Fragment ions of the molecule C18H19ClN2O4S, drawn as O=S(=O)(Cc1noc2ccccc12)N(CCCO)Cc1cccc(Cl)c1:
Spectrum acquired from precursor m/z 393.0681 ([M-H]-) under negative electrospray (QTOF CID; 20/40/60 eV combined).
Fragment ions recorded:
-----
64.971/17 "HO2S-";
102.035/10 "C7H4N-";
118.030/32 "C7H4NO-";
125.016/15 "C7H6Cl-";
130.030/79 "C8H4NO-";
173.072/9;
198.069/17 "C10H13ClNO-";
262.031/100 "C10H13ClNO3S-"
-----
